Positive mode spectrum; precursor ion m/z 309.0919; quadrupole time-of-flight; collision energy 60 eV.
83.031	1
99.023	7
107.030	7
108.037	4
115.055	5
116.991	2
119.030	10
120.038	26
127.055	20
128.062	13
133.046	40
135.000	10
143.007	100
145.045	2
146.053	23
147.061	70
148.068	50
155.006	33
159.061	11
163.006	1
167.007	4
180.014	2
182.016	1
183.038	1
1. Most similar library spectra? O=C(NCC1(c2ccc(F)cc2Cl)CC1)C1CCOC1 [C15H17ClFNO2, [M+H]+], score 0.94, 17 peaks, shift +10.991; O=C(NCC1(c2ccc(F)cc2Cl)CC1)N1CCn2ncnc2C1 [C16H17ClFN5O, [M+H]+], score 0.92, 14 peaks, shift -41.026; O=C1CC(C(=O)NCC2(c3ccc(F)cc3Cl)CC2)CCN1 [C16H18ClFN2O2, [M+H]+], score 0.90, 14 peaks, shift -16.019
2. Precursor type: [M+H]+
3. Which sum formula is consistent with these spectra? C14H14ClFN4O
4. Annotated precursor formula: C14H15ClFN4O+
5. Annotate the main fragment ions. 155.006 C8H5ClF+; 148.068 C10H9F+; 147.061 C10H8F+; 143.007 C7H5ClF+; 133.046 C9H6F+
6. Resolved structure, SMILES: O=C(Cn1ccnn1)NCC1(c2ccc(F)cc2Cl)CC1
